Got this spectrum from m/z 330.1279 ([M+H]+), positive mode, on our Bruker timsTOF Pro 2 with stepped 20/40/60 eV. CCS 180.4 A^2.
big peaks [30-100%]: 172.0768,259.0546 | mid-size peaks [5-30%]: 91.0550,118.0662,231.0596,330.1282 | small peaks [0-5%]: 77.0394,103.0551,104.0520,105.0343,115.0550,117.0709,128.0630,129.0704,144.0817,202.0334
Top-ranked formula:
C17H19N3O2S
Annotate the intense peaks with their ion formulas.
259.0546 C13H11N2O2S+, 231.0596 C12H11N2OS+
Suggested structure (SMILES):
Cc1c(-c2ccccc2)[nH]c(SCC(=O)NCC2CC2)nc1=O
